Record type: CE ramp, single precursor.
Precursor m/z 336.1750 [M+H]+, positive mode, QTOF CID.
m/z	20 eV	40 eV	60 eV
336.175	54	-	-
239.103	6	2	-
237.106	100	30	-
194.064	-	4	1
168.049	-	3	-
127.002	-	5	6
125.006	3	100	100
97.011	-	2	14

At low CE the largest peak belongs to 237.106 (C12H17N2OS+); by high CE, 125.006 (C6H5OS+) is largest.
Fragments	237.106 C12H17N2OS+, 125.006 C6H5OS+, 97.011 C5H5S+
Formula	C17H25N3O2S
Name	2-[4-(4-methylthiophene-3-carbonyl)piperazin-1-yl]-1-(pyrrolidin-1-yl)propan-1-one
Smiles	Cc1cscc1C(=O)N1CCN(C(C)C(=O)N2CCCC2)CC1
